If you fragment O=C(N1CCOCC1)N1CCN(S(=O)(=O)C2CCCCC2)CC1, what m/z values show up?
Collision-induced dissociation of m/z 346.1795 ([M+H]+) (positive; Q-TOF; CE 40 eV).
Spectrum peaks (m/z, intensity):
70.0291	31
70.0657	2
71.0608	4
83.0860	33
85.0761	7
88.0758	2
113.0714	66
114.0556	100
127.0507	2
177.0336	9
200.1394	5
259.1122	6
CCS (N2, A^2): 177.2
